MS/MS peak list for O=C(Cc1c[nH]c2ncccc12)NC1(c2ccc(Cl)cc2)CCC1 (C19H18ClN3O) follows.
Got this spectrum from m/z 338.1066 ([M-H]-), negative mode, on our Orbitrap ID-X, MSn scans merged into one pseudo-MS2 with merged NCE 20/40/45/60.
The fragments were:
strong (>30%): 338.106 [C19H17ClN3O-]
medium (5-30%): 41.998 [CNO-] 129.046 [C8H5N2-] 131.061 [C8H7N2-] 180.022 [C9H7ClNO-] 310.075 [C17H13ClN3O-]
weak (<5%): 40.019 [C2H2N-] 111.000 [C6H4Cl-] 147.056 152.027 [C8H7ClN-]
